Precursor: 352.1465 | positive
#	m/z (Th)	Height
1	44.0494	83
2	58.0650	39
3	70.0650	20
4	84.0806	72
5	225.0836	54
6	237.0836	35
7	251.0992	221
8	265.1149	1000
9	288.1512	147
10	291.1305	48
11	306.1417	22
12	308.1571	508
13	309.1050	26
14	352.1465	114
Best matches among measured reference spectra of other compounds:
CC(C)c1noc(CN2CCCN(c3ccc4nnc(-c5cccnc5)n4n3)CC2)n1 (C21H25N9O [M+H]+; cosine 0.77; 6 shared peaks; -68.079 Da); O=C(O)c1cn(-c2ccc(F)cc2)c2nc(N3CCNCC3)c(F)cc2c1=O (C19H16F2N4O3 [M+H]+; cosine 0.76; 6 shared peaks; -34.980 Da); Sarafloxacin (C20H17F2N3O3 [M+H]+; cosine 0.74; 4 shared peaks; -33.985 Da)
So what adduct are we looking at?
[M+H]+
Which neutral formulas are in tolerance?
C17H19F2N3O3 (-0.6 ppm), C14H26ClN3O3S (+2.5 ppm), C10H25ClF2N5O2P (-2.9 ppm), C12H19F6N3O2 (+3.1 ppm); 32 CHNOPSFCl formulas within 5 ppm
Q: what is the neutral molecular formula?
C17H19F2N3O3
MS2 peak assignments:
308.1571 C16H20F2N3O+, 291.1305 C16H17F2N2O+, 288.1512 C16H19FN3O+, 265.1149 C14H15F2N2O+, 251.0992 C13H13F2N2O+, 225.0836 C11H11F2N2O+, 84.0806 C5H10N+, 44.0494 C2H6N+
Identify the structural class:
Organoheterocyclic compounds > Quinolines and derivatives > Quinoline carboxylic acids
Detected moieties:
carboxylic acid, secondary amine, aniline nitrogen, benzene ring, pyridine, piperazine, aryl fluoride
Translate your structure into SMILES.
CCn1cc(C(=O)O)c(=O)c2cc(F)c(N3CCNC(C)C3)c(F)c21
Which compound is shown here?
lomefloxacin
Instrument:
Orbitrap ID-X
Which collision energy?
30% (normalized)
